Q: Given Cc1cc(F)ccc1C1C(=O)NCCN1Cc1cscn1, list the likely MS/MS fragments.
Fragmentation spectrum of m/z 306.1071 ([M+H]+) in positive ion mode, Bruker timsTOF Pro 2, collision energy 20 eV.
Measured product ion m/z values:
"ProductMz","Height","ion"
"98.0068","7",""
"123.0613","5","C8H8F+"
"127.0333","2",""
"139.0337","4",""
"141.0490","16",""
"155.0519","3",""
"156.0596","4",""
"190.0910","3","C11H11FN2+"
"192.0824","2","C11H11FNO+"
"193.1142","2","C11H14FN2+"
"196.0546","28","C8H10N3OS+"
"208.1017","39","C11H13FN2O+"
"235.0710","4","C12H12FN2S+"
"278.1126","100","C14H17FN3S+"
"288.0973","9","C15H15FN3S+"
"306.1074","22","C15H17FN3OS+"
